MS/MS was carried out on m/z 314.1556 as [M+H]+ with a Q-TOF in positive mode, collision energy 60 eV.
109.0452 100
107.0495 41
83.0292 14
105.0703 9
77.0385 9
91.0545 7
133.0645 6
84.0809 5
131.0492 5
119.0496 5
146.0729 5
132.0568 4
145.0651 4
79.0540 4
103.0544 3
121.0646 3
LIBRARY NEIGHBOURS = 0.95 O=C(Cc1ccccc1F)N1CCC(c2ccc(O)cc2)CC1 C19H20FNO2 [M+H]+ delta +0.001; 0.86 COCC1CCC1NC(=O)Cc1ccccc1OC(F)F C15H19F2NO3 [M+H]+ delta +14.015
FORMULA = C19H20FNO2
FRAGMENTS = 133.0645 C9H9O+, 131.0492 C9H7O+, 109.0452 C7H6F+, 107.0495 C7H7O+, 105.0703 C8H9+, 91.0545 C7H7+, 84.0809 C5H10N+, 77.0385 C6H5+
SMILES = c1c(F)cccc1CC(=O)N1CCC(c2ccc(O)cc2)CC1
